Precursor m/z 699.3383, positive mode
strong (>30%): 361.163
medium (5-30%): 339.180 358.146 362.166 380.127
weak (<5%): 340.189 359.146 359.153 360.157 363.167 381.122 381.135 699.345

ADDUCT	[2M+Na]+
FORMULA	C19H22N4O2
INSTRUMENT	Bruker timsTOF Pro 2
COLLISION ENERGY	20 eV
CCS	277.9
